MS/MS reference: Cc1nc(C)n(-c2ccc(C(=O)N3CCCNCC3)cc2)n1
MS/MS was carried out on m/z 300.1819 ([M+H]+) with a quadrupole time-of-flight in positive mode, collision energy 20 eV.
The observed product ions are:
Strong (30-100%) at m/z 300.183 [C16H22N5O+]	200.083 [C11H10N3O+].
Medium (5-30%) at m/z 257.141 [C14H17N4O+]	159.056 [C9H7N2O+].
Weak (0-5%) at m/z 118.030 [C7H4NO+].
